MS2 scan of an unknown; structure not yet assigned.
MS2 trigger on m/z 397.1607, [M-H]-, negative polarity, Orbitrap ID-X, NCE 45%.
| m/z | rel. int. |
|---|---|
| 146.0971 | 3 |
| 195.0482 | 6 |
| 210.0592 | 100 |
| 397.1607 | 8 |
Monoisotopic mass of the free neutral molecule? 398.1664
State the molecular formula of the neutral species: C22H26N2O3S
Structure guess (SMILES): Cc1ccc(N2CC(CNS(=O)(=O)c3ccc4c(c3)CCCC4)CC2=O)cc1
